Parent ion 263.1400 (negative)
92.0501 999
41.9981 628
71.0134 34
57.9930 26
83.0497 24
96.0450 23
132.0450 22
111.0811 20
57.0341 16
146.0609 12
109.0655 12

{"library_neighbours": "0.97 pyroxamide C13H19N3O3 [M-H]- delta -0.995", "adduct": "[M-H]-", "neutral_mass": "264.1474", "formula": "C14H20N2O3", "fragments": "92.0501 C6H6N-; 71.0134 C3H3O2-; 41.9981 CNO-", "np_class": "Amino acids and Peptides / Small peptides / Dipeptides", "smiles": "O=C(CCCCCCC(=O)Nc1ccccc1)NO", "name": "Vorinostat", "reported_from": "Humicola fuscoatra", "instrument": "Orbitrap ID-X", "collision_energy": "NCE 60"}
